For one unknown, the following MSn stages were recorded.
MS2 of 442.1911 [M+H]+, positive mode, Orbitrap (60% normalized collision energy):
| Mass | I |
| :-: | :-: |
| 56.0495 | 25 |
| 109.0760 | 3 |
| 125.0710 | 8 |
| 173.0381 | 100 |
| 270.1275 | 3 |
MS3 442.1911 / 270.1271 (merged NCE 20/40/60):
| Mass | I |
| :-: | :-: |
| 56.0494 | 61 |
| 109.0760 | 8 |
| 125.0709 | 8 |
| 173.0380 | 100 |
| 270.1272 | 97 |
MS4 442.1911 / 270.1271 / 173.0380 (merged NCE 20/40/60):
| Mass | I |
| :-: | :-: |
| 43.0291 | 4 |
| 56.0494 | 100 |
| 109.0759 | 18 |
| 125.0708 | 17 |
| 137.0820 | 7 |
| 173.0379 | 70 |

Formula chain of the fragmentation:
C22H28N5O3S+, minus C10H8N2O gives C12H20N3O2S+, minus C6H11N gives C6H9N2O2S+
formula	C22H27N5O3S
smiles	Cc1nn(C)c(C)c1S(=O)(=O)N1CCC(COc2cc(-c3ccccc3)ncn2)CC1
